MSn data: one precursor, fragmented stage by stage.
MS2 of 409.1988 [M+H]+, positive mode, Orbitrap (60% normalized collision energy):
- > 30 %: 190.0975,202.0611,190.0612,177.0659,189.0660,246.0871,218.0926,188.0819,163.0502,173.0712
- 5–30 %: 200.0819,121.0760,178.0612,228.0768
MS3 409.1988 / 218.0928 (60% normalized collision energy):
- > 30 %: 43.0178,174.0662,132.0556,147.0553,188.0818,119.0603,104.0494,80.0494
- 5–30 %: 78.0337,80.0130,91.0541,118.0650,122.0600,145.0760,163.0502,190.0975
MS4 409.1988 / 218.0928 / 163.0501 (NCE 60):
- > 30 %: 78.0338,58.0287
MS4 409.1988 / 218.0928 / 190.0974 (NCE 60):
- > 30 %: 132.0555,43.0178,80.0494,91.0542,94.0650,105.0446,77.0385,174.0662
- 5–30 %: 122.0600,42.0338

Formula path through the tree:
C21H25N6O3+, minus C10H13N3O gives C11H12N3O2+, minus C3H5N gives C8H7N2O2+
C21H25N6O3+, minus C10H13N3O gives C11H12N3O2+, minus CO gives C10H12N3O+
Q: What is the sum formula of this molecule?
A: C21H24N6O3
Q: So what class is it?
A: Diazinanes / Piperazines
Q: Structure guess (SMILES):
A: Cc1oc2ncnc(N3CCOCC3)c2c1C(=O)N1CCN(c2ccccn2)CC1
Q: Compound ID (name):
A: 4-{6-METHYL-5-[4-(PYRIDIN-2-YL)PIPERAZINE-1-CARBONYL]FURO[2,3-D]PYRIMIDIN-4-YL}MORPHOLINE
